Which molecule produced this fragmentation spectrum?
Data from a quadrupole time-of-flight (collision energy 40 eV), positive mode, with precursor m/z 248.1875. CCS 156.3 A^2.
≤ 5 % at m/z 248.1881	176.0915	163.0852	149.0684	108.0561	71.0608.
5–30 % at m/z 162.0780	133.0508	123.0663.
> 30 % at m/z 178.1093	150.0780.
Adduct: [M+H]+
Formula: C13H21N5
Smiles: CCN(CC(C)(C)C)c1ncnc2c1cnn2C
